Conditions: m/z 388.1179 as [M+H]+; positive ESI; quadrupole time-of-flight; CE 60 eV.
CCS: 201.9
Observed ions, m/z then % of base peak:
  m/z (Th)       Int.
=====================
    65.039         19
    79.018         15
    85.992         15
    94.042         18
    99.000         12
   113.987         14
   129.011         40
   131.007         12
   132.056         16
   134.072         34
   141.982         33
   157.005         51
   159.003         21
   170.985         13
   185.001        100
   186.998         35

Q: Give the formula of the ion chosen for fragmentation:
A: C18H19ClN5O3+
Q: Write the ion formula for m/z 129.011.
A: C6H6ClO+
Q: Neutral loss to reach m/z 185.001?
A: C10H13N5
Q: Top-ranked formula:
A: C18H18ClN5O3
Q: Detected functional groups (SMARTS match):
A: amide; methoxy; benzene ring; aryl chloride
Q: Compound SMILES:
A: COc1cc(C(=O)Nc2cccc(-n3cnnn3)c2)cc(Cl)c1OC(C)C
